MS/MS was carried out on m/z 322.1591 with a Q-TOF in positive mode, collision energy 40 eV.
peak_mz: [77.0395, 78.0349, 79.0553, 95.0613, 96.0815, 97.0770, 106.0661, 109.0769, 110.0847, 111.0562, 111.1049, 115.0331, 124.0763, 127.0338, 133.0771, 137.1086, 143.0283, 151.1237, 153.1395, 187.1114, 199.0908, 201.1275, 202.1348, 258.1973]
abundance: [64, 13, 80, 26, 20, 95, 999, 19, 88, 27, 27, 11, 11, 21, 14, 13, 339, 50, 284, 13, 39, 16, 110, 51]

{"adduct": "[M+H]+", "formula": "C16H23N3O2S", "groups": "sulfone, pyridine, imidazole", "smiles": "CCCCn1c(S(=O)(=O)Cc2ncccc2C)nc(C)c1C"}
